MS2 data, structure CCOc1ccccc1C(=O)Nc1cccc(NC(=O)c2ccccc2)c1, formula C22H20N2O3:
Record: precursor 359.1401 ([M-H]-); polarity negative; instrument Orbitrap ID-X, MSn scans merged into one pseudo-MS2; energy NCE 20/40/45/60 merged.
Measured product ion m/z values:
211.0875,1.00
359.1392,0.69
237.0666,0.63
253.0617,0.43
133.0407,0.38
93.0345,0.27
41.9984,0.16
331.1085,0.13
